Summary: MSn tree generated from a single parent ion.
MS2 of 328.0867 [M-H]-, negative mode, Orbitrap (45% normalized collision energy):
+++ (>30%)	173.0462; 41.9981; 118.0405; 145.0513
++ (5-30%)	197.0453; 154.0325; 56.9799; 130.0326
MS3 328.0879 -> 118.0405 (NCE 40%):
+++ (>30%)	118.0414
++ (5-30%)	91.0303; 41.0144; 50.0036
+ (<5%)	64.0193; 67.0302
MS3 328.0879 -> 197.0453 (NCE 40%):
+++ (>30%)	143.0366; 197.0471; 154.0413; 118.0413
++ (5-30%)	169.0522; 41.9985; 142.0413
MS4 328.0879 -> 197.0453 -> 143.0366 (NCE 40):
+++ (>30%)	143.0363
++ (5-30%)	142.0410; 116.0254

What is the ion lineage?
C15H14N5O2S- -(C9H10N2O2S)-> C6H4N3-
Question: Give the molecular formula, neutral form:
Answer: C15H15N5O2S
Question: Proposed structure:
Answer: O=C(NCc1nc2ncccc2[nH]1)c1csc(C2CCCO2)n1
